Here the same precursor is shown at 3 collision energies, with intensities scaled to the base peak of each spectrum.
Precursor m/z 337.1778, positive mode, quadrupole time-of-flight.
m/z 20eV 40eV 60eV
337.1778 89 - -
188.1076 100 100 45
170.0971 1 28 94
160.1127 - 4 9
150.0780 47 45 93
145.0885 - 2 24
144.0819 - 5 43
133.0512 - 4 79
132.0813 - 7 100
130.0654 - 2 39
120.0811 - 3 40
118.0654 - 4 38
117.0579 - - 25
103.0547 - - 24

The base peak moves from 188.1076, C12H14NO+, at the lowest energy to 132.0813, C9H10N+, at the highest.
ADDUCT	[M+H]+
FORMULA	C18H20N6O
SMILES	CC(Nc1ncnc2c1cnn2C)c1cccc(N2CCCC2=O)c1
